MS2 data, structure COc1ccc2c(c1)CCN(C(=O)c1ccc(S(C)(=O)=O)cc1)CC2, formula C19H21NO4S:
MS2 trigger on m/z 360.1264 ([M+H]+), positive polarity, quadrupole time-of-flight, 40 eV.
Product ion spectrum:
Product m/z,Height,Ion
93.034,5,C6H5O+
120.021,3,
121.029,63,
176.108,3,C11H14NO+
183.012,100,C8H7O3S+
